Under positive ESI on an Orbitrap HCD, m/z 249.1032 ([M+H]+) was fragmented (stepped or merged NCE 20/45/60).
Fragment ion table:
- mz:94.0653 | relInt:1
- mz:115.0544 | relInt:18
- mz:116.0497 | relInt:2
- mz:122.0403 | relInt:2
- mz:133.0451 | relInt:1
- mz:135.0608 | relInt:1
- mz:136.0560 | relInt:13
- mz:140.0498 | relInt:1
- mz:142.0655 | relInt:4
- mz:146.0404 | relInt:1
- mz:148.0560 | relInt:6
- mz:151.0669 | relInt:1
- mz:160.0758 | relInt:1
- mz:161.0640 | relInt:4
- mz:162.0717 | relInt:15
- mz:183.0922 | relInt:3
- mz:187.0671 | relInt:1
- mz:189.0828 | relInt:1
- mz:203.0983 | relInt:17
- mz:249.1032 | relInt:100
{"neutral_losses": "CH2O2 (formic acid (or H2O + CO)) to 203.0983", "formula": "C13H13FN2O2", "smiles": "Cc1nn(-c2ccccc2F)c(C)c1CC(=O)O"}
